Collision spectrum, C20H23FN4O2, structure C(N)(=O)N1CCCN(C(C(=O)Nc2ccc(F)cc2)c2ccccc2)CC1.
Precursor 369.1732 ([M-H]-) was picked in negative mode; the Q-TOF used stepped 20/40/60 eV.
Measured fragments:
326.1612	18
326.1672	100	C19H21FN3O-
327.1646	20	C18H20FN4O-
CCS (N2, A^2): 198.4
